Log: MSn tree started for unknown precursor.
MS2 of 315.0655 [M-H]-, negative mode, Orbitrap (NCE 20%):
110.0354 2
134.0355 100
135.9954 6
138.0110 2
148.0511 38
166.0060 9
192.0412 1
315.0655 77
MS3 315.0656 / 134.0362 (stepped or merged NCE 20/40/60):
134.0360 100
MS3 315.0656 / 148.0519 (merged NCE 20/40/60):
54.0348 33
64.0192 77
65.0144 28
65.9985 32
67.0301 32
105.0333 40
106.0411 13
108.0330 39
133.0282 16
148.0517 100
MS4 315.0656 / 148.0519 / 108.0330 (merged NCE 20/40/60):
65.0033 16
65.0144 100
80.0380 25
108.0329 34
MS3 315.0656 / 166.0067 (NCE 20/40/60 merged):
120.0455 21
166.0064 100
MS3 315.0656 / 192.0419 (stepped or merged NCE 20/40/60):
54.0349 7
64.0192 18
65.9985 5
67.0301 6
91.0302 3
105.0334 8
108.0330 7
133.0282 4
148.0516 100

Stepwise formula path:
C15H12ClN4O2-, minus C9H8ClNO gives C6H4N3O-
C15H12ClN4O2-, minus C8H6ClNO gives C7H6N3O-, minus C2H2N gives C5H4N2O-
C15H12ClN4O2-, minus C7H7N3O gives C8H5ClNO-
From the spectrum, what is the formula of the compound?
C15H13ClN4O2
Structure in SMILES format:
O=C(Cn1ccn2nccc2c1=O)NCc1ccc(Cl)cc1
